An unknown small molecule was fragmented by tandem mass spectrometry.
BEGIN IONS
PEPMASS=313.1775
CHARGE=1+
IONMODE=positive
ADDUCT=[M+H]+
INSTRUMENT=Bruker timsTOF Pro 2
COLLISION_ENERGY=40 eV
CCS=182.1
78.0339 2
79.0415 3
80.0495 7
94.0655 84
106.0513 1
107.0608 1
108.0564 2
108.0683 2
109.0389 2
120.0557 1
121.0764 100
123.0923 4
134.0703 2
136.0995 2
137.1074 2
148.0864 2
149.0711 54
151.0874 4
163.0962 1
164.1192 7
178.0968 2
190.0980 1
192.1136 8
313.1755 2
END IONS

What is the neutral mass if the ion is [M+H]+? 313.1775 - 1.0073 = 312.1702 Da.
30 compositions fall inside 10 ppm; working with C16H20N6O (+1.2 ppm; RDBE 10).
So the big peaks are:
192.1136 C10H14N3O+, loss of C6H7N3
164.1192 C9H14N3+, loss of C7H7N3O
149.0711 C8H9N2O+, loss of C8H12N4
121.0764 C7H9N2+, loss of C9H12N4O
80.0495 C5H6N+, loss of C11H15N5O
Pieces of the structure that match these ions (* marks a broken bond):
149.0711 *C(=O)c1ccnc(N(C)C)c1
121.0764 *c1ccnc(N(C)C)c1
80.0495 *c1ccnc(*)c1
Pretty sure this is CN(C)c1cc(C(=O)N2CCN(c3cnccn3)CC2)ccn1 - formula checks out as C16H20N6O.
